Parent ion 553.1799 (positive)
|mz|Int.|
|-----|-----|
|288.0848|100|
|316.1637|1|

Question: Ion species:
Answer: [2M+Na]+
Question: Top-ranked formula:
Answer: C13H15NO5
Question: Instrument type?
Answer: Bruker timsTOF Pro 2
Question: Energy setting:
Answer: 20 eV
Question: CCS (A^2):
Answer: 225.8
